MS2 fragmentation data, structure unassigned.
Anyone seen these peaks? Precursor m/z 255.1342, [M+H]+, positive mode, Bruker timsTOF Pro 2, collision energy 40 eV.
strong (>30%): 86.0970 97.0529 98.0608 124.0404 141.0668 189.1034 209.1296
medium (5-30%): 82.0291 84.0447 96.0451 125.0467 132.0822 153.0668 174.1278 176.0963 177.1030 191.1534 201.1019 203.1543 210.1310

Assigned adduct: [M+H]+. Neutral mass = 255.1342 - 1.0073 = 254.1269 Da.
15 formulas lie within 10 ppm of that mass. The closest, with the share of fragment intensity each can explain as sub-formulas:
C12H18N2O4 +1.0 ppm, 85%
C10H20F2N2OS +1.9 ppm, 39%
C9H19FN2O5 -3.4 ppm, 25%
C13H14N6 -4.2 ppm, 36%
C10H15FN6O -8.7 ppm, 81%
Result: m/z 124.0404 explained (C6H6NO2+, C12H18N2O4); not explained (C10H15FN6O).
Formula C12H18N2O4 matches the most product ion signal (+1.0 ppm, 5 rings plus double bonds).
Key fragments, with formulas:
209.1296 C11H17N2O2+, loss of formic acid (or H2O + CO) (CH2O2)
189.1034 C11H13N2O+, loss of CH6O3
141.0668 C6H9N2O2+, loss of C6H10O2
124.0404 C6H6NO2+, loss of C6H13NO2
98.0608 C5H8NO+, loss of C7H11NO3
97.0529 C5H7NO+, loss of C7H12NO3
86.0970 C5H12N+, loss of C7H7NO4
For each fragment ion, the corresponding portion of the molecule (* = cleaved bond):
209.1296 *C(NC(=O)c1oc(C)nc1C)C(C)(C)C
141.0668 *NC(=O)c1oc(C)nc1C
124.0404 *C(=O)c1oc(C)nc1C
98.0608 *c1oc(C)nc1C
In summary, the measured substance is Cc1nc(C)c(C(=O)NC(C(=O)O)C(C)(C)C)o1, of composition C12H18N2O4.
